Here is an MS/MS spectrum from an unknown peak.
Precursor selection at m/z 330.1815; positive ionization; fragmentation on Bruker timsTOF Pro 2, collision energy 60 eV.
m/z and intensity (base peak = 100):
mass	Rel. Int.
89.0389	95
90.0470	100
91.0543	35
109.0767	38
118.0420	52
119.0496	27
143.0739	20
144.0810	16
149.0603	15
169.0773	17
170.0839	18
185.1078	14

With [M+H]+ as the ion type, we get M = 330.1815 - 1.0073 = 329.1742.
Taking C18H23N3O3 from the 35 candidates at 10 ppm (+0.9 ppm error, RDBE 9).
My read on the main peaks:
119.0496 C8H7O+, loss of C10H17N3O2
109.0767 C6H9N2+, loss of C12H15NO3
91.0543 C7H7+, loss of C11H17N3O3; benzyl/tropylium
90.0470 C7H6+, loss of C11H18N3O3
89.0389 C7H5+, loss of C11H19N3O3
So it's COC(=O)C(C)(C)NC(=O)c1cccc(Cn2nc(C)cc2C)c1, which fits C18H23N3O3.
